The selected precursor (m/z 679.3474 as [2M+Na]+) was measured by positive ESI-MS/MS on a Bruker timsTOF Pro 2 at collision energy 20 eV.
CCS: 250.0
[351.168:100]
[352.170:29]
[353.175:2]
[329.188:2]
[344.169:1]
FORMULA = C19H24N2O3
PRECURSOR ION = C38H48N4NaO6+
FRAGMENTS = 351.168 C19H24N2NaO3+
